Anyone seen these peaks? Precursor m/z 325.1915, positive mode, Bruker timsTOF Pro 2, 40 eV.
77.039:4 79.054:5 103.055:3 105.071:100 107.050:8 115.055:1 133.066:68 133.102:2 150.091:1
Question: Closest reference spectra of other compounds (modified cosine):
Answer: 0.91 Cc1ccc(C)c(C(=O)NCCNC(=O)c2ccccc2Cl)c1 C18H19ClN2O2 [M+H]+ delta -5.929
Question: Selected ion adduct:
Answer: [M+H]+
Question: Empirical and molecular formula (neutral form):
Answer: C20H24N2O2
Question: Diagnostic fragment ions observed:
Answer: 77.039 = phenyl
Question: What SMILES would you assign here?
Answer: Cc1ccccc1CC(C)NC(=O)NCC1COc2ccccc21
Question: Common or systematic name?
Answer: 3-[(2,3-dihydro-1-benzofuran-3-yl)methyl]-1-[1-(2-methylphenyl)propan-2-yl]urea
